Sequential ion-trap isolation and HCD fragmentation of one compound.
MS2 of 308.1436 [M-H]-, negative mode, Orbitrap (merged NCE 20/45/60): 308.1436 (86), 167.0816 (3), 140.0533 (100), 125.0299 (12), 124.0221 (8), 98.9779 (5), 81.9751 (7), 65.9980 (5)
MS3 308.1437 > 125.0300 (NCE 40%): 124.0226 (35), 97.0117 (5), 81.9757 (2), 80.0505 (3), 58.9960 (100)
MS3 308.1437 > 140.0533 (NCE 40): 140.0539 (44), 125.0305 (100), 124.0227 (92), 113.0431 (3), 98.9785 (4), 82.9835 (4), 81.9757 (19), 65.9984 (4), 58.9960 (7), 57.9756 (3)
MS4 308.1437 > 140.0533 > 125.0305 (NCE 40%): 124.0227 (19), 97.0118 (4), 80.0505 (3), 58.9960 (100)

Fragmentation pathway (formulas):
C15H22N3O2S- -(C9H15N2O2)-> C6H7NS-
C15H22N3O2S- -(C8H12N2O2)-> C7H10NS- -(CH3)-> C6H7NS-
- Neutral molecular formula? C15H23N3O2S
- SMILES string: CC(NC(=O)C1CCCC(=O)N1)c1nc(C(C)(C)C)cs1
